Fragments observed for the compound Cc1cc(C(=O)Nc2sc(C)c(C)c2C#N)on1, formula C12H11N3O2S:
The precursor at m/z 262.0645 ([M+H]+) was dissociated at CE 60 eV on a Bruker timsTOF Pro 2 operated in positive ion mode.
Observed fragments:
80.0502		0.216
82.0296		1.000 (C4H4NO+)
84.0453		0.947 (C4H6NO+)
90.0347		0.336
91.0423		0.220
92.0495		0.137
97.0114		0.524
110.0243		0.161 (C5H4NO2+)
118.0537		0.355
122.0062		0.177 (C6H4NS+)
124.0220		0.123 (C6H6NS+)
151.0331		0.246 (C7H7N2S+)
